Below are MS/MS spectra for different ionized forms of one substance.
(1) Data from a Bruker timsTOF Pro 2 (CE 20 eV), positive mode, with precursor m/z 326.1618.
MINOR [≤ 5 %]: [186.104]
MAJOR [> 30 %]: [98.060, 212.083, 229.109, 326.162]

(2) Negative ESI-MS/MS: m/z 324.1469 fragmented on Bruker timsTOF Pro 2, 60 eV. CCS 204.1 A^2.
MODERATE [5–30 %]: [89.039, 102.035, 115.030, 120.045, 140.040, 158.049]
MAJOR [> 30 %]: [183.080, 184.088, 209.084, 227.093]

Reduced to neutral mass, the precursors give 325.1545 from 326.1618 as [M+H]+, 325.1542 from 324.1469 as [M-H]-.
- Empirical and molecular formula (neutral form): C17H19N5O2
- Peak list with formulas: from the [M+H]+ precursor, 229.109 C12H13N4O+, 212.083 C12H10N3O+, 186.104 C11H12N3+, 98.060 C5H8NO+
- Canonical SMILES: CN1CC(NC(=O)c2ccc(-c3nc(C4CC4)n[nH]3)cc2)CC1=O
